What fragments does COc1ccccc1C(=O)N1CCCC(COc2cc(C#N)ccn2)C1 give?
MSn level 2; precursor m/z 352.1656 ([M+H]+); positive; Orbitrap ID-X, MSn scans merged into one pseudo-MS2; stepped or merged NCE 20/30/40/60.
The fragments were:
135.0438 100
232.1333 39
77.0385 32
92.0256 26
95.0490 21
51.0229 17
63.0228 8
64.0307 7
105.0446 7
79.0541 4
352.1653 4
53.0385 2
